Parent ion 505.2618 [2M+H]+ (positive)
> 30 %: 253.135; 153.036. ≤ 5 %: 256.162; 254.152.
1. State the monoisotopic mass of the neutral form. 252.1274
2. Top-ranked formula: C13H17FN2O2
3. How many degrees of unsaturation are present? 6
4. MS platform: Bruker timsTOF Pro 2
5. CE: 40 eV
6. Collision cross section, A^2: 217.6
